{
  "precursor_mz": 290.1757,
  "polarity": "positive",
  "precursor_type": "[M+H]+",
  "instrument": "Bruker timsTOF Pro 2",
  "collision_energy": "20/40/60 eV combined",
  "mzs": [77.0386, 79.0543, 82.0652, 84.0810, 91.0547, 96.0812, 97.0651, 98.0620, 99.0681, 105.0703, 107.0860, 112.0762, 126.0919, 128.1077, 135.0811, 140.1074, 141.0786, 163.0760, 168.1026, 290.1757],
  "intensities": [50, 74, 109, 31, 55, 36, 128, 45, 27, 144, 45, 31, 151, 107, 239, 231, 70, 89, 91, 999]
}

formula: C17H23NO3
smiles: c1(C)cc(C)cc(OCC(=O)N2CCC3(CCOC3)C2)c1
